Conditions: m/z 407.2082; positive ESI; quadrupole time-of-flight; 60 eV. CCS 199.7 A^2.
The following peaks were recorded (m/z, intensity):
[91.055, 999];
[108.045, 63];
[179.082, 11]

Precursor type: [M+H]+. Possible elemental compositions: C23H26N4O3 (+1.1 ppm), C18H26F4N4O2 (+4.3 ppm), C15H33F2N2O6P (-8.6 ppm); 98 CHNOPSFCl formulas within 10 ppm. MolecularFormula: C23H26N4O3. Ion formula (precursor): C23H27N4O3+. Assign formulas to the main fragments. 108.045 C6H6NO+, 91.055 C7H7+. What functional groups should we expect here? amide, benzene ring, pyridine, morpholine, pyrazole. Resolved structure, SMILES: Cc1nn(Cc2ccccc2)c(C)c1C1COCCN1C(=O)c1cccc(=O)n1C. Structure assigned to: 6-[3-(1-benzyl-3,5-dimethyl-1H-pyrazol-4-yl)morpholine-4-carbonyl]-1-methyl-1,2-dihydropyridin-2-one.
